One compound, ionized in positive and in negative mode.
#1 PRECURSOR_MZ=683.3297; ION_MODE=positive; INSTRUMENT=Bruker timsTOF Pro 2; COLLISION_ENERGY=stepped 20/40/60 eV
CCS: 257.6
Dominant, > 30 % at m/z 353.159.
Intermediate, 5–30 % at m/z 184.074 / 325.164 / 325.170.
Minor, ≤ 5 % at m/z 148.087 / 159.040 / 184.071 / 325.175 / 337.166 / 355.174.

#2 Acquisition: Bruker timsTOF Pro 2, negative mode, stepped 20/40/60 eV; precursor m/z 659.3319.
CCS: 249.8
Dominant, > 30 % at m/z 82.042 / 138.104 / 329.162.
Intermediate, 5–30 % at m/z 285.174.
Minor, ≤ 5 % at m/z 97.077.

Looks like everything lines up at 330.1702 from 683.3297 as [2M+Na]+, 330.1696 from 659.3319 as [2M-H]- neutral.
{"formula": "C17H22N4O3", "fragments": "from the [2M+Na]+ precursor, 353.159 C17H22N4NaO3+; 184.074 C10H11NNaO+; 148.087 C8H10N3+", "smiles": "CC(C)Cn1ncnc1CN1CCOc2ccccc2C1C(=O)O"}
